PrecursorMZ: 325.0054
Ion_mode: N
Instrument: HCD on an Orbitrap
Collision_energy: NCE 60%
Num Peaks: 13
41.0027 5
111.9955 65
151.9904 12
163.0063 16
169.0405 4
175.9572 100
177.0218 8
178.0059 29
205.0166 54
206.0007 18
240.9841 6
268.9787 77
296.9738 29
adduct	[M-H]-
formula	C13H11ClN2O4S
name	6-chloro-N-(2,3-dihydro-1,4-benzodioxin-6-yl)-3-pyridinesulfonamide
smiles	O=S(=O)(Nc1ccc2c(c1)OCCO2)c1ccc(Cl)nc1
